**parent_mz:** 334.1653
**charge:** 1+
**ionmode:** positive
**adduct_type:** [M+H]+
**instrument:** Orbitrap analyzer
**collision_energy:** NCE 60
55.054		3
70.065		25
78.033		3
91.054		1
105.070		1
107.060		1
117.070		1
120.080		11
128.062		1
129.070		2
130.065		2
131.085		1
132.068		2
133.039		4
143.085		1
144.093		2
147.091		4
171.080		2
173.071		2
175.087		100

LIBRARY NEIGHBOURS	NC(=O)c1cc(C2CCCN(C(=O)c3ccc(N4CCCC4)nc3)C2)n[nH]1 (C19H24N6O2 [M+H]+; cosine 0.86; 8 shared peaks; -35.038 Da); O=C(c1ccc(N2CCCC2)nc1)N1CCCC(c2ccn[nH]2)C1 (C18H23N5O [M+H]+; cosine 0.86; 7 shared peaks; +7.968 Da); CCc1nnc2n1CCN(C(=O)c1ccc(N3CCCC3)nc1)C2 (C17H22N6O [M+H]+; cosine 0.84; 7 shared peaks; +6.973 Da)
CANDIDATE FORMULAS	C14H19F4N5 (+1.1 ppm), C19H27NS2 (-1.4 ppm), C19H19N5O (-2.8 ppm), C13H24ClF4N3 (-4.4 ppm); 18 CHNOPSFCl formulas within 5 ppm
FORMULA	C19H19N5O
PRECURSOR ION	C19H20N5O+
SMILES	O=C(Nc1cccc(-c2ccn[nH]2)c1)c1ccc(N2CCCC2)nc1
